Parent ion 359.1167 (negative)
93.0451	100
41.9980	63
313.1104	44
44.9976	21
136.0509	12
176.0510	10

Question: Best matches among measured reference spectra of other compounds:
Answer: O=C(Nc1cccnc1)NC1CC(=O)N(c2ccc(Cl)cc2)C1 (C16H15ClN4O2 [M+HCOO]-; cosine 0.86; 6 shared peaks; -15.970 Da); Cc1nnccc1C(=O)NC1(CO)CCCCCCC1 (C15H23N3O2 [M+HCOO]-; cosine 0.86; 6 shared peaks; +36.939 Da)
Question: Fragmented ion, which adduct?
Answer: [M+HCOO]-
Question: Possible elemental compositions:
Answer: C16H15FN4O2 (+1.9 ppm), C9H23N4O4PS (+2.3 ppm), C12H20F2O7 (+2.5 ppm); 21 CHNOPSFCl formulas within 5 ppm
Question: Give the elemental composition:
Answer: C16H15FN4O2
Question: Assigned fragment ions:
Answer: 313.1104 C16H14FN4O2-, 41.9980 CNO-
Question: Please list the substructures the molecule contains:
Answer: lactam; urea; benzene ring; pyridine; aryl fluoride
Question: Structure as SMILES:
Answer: O=C(Nc1ccccn1)NC1CC(=O)N(c2ccc(F)cc2)C1
Question: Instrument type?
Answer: Orbitrap ID-X
Question: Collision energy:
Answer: stepped or merged NCE 15/20/60
